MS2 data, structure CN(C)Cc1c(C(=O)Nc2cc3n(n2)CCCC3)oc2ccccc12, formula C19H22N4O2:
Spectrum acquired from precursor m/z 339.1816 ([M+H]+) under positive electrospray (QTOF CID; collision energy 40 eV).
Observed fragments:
131.050 [17.3] C9H7O+; 148.052 [3.6] C7H6N3O+; 148.088 [7.3] C8H10N3+; 159.045 [7.1] C10H7O2+; 162.067 [5.5] C8H8N3O+; 164.083 [22.6] C8H10N3O+; 176.083 [68.2]; 252.079 [4.5]; 266.129 [19.9] C16H16N3O+; 276.114 [5.2] C17H14N3O+; 277.103 [3.3]; 294.125 [100.0] C17H16N3O2+
Ion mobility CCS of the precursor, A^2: 188.8
